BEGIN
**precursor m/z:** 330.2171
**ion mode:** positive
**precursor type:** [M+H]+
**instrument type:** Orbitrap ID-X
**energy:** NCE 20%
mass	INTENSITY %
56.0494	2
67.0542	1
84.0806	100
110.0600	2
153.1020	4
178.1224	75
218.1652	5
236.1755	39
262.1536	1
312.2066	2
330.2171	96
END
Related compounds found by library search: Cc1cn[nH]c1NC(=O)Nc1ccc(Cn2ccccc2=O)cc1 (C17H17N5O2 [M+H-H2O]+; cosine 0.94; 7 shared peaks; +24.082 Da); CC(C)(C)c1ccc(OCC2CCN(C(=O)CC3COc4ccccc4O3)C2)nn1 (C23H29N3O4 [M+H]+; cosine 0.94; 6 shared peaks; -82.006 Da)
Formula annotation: C19H27N3O2
Molecule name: 3-tert-butyl-6-{[1-(cyclopent-3-ene-1-carbonyl)pyrrolidin-3-yl]methoxy}pyridazine
Q: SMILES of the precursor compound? C1(C(=O)N2CCC(COc3ccc(C(C)(C)C)nn3)C2)CC=CC1
